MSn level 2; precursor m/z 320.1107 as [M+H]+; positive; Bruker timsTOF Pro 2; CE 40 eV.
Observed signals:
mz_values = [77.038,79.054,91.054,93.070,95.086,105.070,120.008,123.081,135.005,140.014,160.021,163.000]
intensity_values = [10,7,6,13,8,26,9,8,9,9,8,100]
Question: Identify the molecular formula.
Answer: C14H16F3NO4
Question: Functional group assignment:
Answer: amide, alcohol, furan, trifluoromethyl
Question: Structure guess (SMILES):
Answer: O=C(NC1CC(O)C12CCOCC2)c1ccoc1C(F)(F)F
